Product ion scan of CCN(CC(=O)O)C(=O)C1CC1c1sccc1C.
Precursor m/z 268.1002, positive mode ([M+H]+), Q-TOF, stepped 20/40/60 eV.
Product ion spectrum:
above 30% of base peak: 165.0374 137.0422 | 5-30%: 97.0110 150.0135 131.0492 103.0543 122.0185 77.0384
